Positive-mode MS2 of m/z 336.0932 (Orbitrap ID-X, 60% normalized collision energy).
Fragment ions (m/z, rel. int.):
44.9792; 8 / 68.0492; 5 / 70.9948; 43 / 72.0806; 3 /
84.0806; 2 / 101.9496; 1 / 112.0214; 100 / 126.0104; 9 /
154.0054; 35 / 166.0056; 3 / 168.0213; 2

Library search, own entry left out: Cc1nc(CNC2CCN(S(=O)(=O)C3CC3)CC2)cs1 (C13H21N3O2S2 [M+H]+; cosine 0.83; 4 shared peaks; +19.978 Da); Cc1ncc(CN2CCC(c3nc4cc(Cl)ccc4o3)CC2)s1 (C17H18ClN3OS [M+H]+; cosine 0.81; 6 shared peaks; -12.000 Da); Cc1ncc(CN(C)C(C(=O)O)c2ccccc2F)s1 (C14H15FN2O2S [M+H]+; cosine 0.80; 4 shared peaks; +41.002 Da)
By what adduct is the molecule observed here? [M+H]+
Anyone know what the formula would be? C16H18ClN3OS
Substructures: amide; aniline nitrogen; benzene ring; pyrrolidine; thiazole; aryl chloride
SMILES: Clc1ccc(NCc2cnc(C)s2)c(C(=O)N2CCCC2)c1
